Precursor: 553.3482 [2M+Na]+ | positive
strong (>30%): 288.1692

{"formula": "C14H23N3O2", "fragments": "288.1692 C14H23N3NaO2+", "instrument": "Bruker timsTOF Pro 2", "collision_energy": "20 eV", "ccs": "237.1"}
